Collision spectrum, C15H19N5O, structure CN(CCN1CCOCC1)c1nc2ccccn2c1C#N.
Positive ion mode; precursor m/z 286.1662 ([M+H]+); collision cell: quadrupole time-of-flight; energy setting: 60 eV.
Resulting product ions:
30-100%:
78.0350, 156.0568, 157.0642, 183.0675, 184.0755
5-30%:
131.0612, 144.0565
